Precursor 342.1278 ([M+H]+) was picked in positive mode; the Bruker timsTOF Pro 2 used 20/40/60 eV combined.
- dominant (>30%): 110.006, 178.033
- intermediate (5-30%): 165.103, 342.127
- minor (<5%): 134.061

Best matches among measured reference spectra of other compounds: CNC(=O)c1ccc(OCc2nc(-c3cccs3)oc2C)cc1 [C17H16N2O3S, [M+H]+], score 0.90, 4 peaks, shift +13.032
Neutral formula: C18H19N3O2S
Q: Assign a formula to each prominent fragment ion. 178.033 C9H8NOS+; 165.103 C9H13N2O+
To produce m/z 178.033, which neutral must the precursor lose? C9H12N2O
Detected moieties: amide; tertiary amine; benzene ring; thiophene
Molecular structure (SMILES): Cc1oc(-c2ccsc2)nc1CN(C)Cc1cccc(C(N)=O)c1
